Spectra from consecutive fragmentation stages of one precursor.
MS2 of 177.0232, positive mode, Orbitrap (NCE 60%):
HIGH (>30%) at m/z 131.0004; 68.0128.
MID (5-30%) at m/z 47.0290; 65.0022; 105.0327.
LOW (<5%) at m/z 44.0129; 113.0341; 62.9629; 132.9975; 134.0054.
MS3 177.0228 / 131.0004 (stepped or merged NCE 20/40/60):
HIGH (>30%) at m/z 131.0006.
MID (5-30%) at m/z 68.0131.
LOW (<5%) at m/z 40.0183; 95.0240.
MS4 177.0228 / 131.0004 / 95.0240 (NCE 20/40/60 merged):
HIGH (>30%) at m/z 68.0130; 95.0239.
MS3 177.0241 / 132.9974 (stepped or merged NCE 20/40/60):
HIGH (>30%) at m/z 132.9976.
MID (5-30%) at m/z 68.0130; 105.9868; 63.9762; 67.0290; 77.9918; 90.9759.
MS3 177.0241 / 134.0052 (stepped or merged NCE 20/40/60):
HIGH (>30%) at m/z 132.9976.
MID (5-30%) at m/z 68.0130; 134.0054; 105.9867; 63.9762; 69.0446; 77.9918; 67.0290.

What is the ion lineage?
C6H7ClFN2O+, minus C2H3F gives C4H4ClN2O+, minus ClH gives C4H3N2O+
C6H7ClFN2O+, minus C2H4O gives C4H3ClFN2+
C6H7ClFN2O+, minus C2H3O gives C4H4ClFN2+
1. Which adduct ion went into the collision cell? [M+H]+
2. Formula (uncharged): C6H6ClFN2O
3. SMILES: FCCOc1cnnc(Cl)c1
